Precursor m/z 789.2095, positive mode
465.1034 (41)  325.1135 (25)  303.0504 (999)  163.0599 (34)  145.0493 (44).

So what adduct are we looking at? [M+H]+. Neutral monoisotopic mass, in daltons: 788.2011. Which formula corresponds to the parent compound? C33H40O22. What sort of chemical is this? Flavonoids / Flavonoid glycosides. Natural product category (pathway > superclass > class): Shikimates and Phenylpropanoids; Flavonoids. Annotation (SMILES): O=c1c(OC2OC(CO)C(O)C(O)C2OC2OC(CO)C(O)C(O)C2OC2OC(CO)C(O)C(O)C2O)c(-c2ccc(O)c(O)c2)oc2cc(O)cc(O)c12. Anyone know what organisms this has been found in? Pisum sativum. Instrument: Orbitrap ID-X. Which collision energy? NCE 15.
